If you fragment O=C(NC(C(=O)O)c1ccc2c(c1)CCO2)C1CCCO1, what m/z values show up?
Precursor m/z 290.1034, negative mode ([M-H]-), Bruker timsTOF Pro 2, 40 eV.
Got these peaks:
Intense, 30-100%:
119.050 / 144.045 / 146.061 / 174.056 / 190.087 / 216.103 / 218.083 / 246.114
